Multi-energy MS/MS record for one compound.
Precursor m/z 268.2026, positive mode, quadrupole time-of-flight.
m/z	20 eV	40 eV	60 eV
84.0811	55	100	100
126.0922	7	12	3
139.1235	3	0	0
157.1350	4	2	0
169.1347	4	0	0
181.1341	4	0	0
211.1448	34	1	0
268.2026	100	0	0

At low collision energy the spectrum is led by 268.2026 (C14H26N3O2+); at high energy, 84.0811 (C5H10N+) takes over.
ADDUCT: [M+H]+
FRAGMENTS: 211.1448 C11H19N2O2+; 126.0922 C7H12NO+; 84.0811 C5H10N+
FORMULA: C14H25N3O2
SMILES: CCN1CCC1C(=O)N(C)C1CCCN(C(C)=O)C1
